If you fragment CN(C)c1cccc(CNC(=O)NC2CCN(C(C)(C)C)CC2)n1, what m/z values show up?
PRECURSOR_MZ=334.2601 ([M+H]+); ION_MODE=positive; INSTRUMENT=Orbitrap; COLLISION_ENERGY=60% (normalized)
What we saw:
strong (>30%): 84.0806 127.0865 135.0917
medium (5-30%): 106.0650 57.0698 56.0494 94.0650 153.1023 82.0650 178.0978 95.0728 55.0541
weak (<5%): 70.0285 114.0548 152.1183 42.0338
